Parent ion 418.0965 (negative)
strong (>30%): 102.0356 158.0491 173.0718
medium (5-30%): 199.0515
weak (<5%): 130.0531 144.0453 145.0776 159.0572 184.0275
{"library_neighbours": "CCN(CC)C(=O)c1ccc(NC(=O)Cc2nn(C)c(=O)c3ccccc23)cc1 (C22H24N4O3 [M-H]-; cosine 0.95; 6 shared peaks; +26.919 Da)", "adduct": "[M-H]-", "neutral_mass": "419.1037", "formula": "C23H18ClN3O3", "smiles": "Cn1nc(CC(=O)Nc2ccc(Oc3ccccc3Cl)cc2)c2ccccc2c1=O", "instrument": "Bruker timsTOF Pro 2", "collision_energy": "40 eV", "ccs": "210.2"}
